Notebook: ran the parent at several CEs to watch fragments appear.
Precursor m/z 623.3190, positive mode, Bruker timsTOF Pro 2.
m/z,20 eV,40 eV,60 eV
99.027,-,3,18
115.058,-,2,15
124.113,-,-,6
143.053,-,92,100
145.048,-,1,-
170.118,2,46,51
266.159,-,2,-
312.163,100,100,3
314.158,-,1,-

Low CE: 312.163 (C16H26NO3S+) most intense. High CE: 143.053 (C7H11OS+) most intense.
Adduct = [2M+H]+
Formula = C16H25NO3S
Smiles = O=C(O)C1CC2CCCCC2N1C(=O)CC1CCSCC1
